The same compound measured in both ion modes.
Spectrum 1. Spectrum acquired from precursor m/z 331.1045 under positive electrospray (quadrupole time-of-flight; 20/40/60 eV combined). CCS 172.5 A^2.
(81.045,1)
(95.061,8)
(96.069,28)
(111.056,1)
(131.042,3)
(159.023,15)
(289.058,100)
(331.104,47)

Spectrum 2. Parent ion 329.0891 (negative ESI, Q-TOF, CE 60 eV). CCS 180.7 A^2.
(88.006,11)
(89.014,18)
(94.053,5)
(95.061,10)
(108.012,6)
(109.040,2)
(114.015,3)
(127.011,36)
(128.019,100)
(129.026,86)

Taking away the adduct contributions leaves 330.0972 from 331.1045 as [M+H]+; 330.0964 from 329.0891 as [M-H]-.
formula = C13H16F2N4O2S
fragments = from the [M+H]+ precursor, 289.058 C10H11F2N4O2S+; 131.042 C5H5F2N2+; 96.069 C5H8N2+
name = N-(2,6-difluoropyridin-4-yl)-3,5-dimethyl-1-(propan-2-yl)-1H-pyrazole-4-sulfonamide
smiles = N(c1cc(F)nc(F)c1)S(=O)(=O)c1c(C)nn(C(C)C)c1C
